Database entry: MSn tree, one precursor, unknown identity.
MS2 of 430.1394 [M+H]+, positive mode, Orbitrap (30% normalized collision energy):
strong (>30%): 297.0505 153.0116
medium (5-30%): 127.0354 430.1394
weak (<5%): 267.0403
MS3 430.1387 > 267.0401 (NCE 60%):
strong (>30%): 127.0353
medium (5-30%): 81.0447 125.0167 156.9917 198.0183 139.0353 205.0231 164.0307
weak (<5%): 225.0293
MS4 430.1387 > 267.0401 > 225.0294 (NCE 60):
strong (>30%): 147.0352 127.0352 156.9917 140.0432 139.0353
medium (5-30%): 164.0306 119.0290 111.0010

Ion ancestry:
C22H22F2N3O2S+ -(C10H13NO)-> C12H9F2N2OS+ -(C2H2O)-> C10H7F2N2S+
{"formula": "C22H21F2N3O2S", "smiles": "O=C(CSc1ncc(CO)n1Cc1c(F)cccc1F)N1CCCc2ccccc21"}
